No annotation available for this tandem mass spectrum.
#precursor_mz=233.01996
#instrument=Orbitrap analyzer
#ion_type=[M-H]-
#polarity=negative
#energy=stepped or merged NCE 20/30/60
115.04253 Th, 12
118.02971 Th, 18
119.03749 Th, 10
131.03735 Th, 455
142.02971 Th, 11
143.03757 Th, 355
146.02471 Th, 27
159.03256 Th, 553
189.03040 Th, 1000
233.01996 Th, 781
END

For [M-H]- the neutral molecule weighs 233.01996 + 1.0073 = 234.0272.
Exam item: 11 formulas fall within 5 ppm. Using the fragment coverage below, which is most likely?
C8H8F2N2O2S -0.9 ppm, 62%
C10H6N2O5 -1.9 ppm, 100%
C9H12FO2PS -3.1 ppm, 41%
C16H4F2 -3.7 ppm, 0%
C11H7FN2OS +3.9 ppm, 35%
With C10H6N2O5, the peak at m/z 159.03256 becomes C9H5NO2-; with C8H8F2N2O2S it stays unassigned.
C10H6N2O5 was retained as the molecular formula: -1.9 ppm, RDBE 9, best fragment agreement.
Diagnostic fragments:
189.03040 C9H5N2O3-, loss of carbon dioxide (CO2)
159.03256 C9H5NO2-, loss of CNO3
143.03757 C9H5NO-, loss of CNO4
The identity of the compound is O=C(O)c1c[nH]c2c([N+](=O)[O-])cccc2c1=O, formula C10H6N2O5.
